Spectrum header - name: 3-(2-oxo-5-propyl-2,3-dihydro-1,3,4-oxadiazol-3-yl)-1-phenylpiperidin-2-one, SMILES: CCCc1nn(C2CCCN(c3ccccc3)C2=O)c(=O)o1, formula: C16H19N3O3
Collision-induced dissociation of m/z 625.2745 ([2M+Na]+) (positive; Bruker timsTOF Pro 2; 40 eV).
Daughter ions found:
324.1321,100%
280.1427,16%
